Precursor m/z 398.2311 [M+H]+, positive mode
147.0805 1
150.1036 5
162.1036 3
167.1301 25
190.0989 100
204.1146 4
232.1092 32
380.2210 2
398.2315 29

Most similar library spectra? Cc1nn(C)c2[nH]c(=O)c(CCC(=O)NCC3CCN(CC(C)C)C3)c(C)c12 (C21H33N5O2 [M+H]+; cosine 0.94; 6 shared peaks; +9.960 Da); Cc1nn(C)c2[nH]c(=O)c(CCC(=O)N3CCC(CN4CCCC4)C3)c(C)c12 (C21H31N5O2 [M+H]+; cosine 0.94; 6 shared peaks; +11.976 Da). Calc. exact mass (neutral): 397.2226. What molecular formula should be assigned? C20H27N7O2. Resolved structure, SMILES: Cc1cc(CNC(=O)CCc2c(C)c3c(C)nn(C)c3[nH]c2=O)nc(N(C)C)n1. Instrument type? Bruker timsTOF Pro 2. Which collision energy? stepped 20/40/60 eV. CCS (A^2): 201.6.
